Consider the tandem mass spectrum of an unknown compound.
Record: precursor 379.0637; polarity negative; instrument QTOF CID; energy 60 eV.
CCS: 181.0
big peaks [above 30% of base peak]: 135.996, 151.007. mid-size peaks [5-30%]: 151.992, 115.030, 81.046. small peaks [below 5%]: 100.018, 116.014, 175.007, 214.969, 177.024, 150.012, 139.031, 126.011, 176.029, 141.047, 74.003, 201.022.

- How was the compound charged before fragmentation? [M-H]-
- Monoisotopic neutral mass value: 380.0710
- Give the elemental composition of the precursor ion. C16H16ClN4O3S-
- Best-fit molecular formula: C16H17ClN4O3S
- Sum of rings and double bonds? 10
- Please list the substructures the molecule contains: nitrile, sulfonamide, benzene ring, pyrazole, aryl chloride
- Chemical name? 4-chloro-2-cyano-N-[(2R,3S)-2-(1-methyl-1H-pyrazol-4-yl)oxan-3-yl]benzene-1-sulfonamide
- Translate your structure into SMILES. Cn1cc(C2OCCCC2NS(=O)(=O)c2ccc(Cl)cc2C#N)cn1
